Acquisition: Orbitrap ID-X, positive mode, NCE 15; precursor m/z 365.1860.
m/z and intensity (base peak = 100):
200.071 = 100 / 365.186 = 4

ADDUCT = [M+H]+
FORMULA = C22H24N2O3
FRAGMENTS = 200.071 C12H10NO2+
SMILES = CCOc1ccccc1CCNC(=O)C=Cc1c[nH]c2c(OC)cccc12
